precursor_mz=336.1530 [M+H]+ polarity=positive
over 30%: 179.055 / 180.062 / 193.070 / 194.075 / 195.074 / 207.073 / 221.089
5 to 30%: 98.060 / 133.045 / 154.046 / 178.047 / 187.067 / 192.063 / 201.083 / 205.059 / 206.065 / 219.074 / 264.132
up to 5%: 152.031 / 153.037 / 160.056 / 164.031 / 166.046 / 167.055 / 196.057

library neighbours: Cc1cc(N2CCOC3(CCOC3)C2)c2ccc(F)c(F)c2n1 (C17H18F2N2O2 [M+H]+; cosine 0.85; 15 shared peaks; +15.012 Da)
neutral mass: 335.1445
formula: C17H19F2N3O2
precursor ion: C17H20F2N3O2+
fragments: 221.089 C12H11F2N2+, 219.074 C12H9F2N2+, 207.073 C11H9F2N2+, 206.065 C11H8F2N2+, 195.074 C10H9F2N2+, 187.067 C11H8FN2+, 180.062 C10H8F2N+, 179.055 C10H7F2N+
smiles: Cc1cc(N2CCN(C(=O)C(C)O)CC2)c2ccc(F)c(F)c2n1
instrument: Bruker timsTOF Pro 2
collision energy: 60 eV
ccs: 174.9
